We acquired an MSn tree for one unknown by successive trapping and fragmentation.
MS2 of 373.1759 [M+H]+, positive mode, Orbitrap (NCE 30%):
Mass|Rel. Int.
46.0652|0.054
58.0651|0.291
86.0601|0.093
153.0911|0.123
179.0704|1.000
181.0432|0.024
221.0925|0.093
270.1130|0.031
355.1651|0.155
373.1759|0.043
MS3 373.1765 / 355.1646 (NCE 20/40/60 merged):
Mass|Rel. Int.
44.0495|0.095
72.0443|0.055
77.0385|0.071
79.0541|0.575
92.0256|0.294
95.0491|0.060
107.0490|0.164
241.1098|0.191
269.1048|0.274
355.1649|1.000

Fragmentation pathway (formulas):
C20H25N2O5+, minus H2O gives C20H23N2O4+
formula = C20H24N2O5
smiles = COc1cc(C(=O)Nc2cccc(OCC(=O)N(C)C)c2)cc(OC)c1C
